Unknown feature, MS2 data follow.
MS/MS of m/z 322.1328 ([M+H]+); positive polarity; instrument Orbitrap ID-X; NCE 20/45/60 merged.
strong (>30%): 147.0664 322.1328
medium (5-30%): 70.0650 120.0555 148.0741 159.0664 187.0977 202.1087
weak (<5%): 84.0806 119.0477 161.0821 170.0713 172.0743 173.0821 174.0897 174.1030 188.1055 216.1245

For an [M+H]+ ion, the uncharged species has mass 322.1328 - 1.0073 = 321.1255 Da.
Mass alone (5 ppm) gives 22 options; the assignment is C14H19N5O2S, error -1.3 ppm, RDBE 8.
Fragment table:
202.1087 C10H12N5+, loss of C4H8O2S
187.0977 C10H11N4+, loss of C4H9NO2S
159.0664 C8H7N4+, loss of C6H13NO2S
148.0741 C7H8N4+, loss of C7H12NO2S
147.0664 C7H7N4+, loss of C7H13NO2S
120.0555 C6H6N3+, loss of C8H14N2O2S
70.0650 C4H8N+, loss of C10H12N4O2S; pyrrolinium (proline/pyrrolidine immonium)
Which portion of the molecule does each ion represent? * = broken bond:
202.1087 *N(*)C1CCN(c2ncnc3[nH]ccc23)C1
187.0977 *C1CCN(c2ncnc3[nH]ccc23)C1
120.0555 *c1ncnc2[nH]ccc12
70.0650 *C1CCN(*)C1
The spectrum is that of N-methyl-N-(1-{7H-pyrrolo[2,3-d]pyrimidin-4-yl}pyrrolidin-3-yl)cyclopropanesulfonamide, C14H19N5O2S, SMILES CN(C1CCN(c2ncnc3[nH]ccc23)C1)S(=O)(=O)C1CC1.
